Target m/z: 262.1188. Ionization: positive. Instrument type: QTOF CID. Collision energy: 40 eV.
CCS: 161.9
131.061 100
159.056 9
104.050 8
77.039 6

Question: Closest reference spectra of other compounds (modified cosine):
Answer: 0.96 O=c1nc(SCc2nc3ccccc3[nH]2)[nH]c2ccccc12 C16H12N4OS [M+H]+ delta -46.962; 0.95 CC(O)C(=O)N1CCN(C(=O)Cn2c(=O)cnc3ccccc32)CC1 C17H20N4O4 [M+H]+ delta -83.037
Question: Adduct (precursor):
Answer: [M+H]+
Question: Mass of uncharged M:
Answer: 261.1113
Question: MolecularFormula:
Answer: C13H15N3O3
Question: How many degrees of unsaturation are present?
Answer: 8
Question: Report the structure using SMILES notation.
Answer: O=C(Cc1n[nH]c2ccccc12)NCC1COCO1
